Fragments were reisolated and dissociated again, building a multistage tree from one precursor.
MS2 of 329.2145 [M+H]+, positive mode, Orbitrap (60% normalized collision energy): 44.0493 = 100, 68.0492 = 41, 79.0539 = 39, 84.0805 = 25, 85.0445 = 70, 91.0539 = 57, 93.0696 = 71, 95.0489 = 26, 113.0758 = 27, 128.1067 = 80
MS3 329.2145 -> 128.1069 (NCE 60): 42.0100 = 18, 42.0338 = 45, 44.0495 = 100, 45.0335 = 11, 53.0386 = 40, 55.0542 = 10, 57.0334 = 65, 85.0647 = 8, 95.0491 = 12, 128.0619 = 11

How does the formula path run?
C16H27F2N4O+ -(C9H13F2N3)-> C7H14NO+
What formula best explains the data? C16H26F2N4O. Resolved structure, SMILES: COC1CCN(Cc2cn(CCC3CCCC3(F)F)nn2)CC1.
